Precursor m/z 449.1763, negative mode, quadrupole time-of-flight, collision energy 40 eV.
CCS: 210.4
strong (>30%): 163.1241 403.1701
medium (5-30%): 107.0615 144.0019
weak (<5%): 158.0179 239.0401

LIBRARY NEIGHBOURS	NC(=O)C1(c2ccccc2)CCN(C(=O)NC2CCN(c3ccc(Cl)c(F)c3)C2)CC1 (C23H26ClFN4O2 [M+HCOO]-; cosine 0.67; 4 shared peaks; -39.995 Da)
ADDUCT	[M+HCOO]-
FORMULA	C21H26ClFN4O
PRECURSOR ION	C22H27ClFN4O3-
SMILES	CC(C)Cn1ncc(C(=O)NC2CCN(c3ccc(Cl)c(F)c3)C2)c1C1CC1
